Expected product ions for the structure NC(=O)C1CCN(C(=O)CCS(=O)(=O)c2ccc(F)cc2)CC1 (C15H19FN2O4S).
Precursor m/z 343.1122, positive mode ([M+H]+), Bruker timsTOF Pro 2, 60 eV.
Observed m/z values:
{"mz_values": [142.997, 138.092, 115.002, 112.076, 99.025, 95.030, 94.066, 84.082],
 "intensity_values": [1.00, 0.06, 0.66, 0.27, 0.04, 0.19, 0.03, 0.20],
 "annotation": ["C6H4FOS+", "C8H12NO+", "", "C6H10NO+", "C5H7S+", "C6H4F+", "", "C5H10N+"]}
CCS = 175.7
